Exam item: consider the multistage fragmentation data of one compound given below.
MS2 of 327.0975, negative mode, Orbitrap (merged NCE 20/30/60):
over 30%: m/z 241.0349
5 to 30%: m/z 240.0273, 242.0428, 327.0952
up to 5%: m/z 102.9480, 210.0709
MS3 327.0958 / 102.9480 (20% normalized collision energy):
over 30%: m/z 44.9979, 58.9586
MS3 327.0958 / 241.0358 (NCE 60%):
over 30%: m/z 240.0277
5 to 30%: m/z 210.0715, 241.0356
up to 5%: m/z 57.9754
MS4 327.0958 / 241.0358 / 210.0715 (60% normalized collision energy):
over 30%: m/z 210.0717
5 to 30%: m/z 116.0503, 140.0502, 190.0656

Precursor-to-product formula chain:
C18H16FN2OS-, minus C4H8NO gives C14H8FNS-
Adduct	[M-H]-
Formula	C18H17FN2OS
Name	N-[2-[[2-(4-fluorophenyl)-1H-indol-3-yl]sulfanyl]ethyl]acetamide
Smiles	c12ccccc1[nH]c(-c1ccc(F)cc1)c2SCCNC(C)=O
